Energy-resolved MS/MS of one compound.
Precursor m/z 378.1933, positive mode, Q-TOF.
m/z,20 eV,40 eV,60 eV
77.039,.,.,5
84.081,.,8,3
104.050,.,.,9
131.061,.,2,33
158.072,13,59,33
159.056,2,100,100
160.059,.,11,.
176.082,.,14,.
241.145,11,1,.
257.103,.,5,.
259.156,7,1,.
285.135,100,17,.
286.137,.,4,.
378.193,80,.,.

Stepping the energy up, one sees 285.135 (C15H17N4O2+) lose its lead to 159.056 (C9H7N2O+).
Which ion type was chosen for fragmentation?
[M+H]+
Annotated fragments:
285.135 C15H17N4O2+, 241.145 C14H17N4+, 176.082 C9H10N3O+, 159.056 C9H7N2O+, 158.072 C9H8N3+, 131.061 C8H7N2+
From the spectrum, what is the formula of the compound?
C21H23N5O2
Output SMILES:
Cc1ccn2cc(C(=O)NC3CCN(C(=O)Nc4ccccc4)CC3)nc2c1
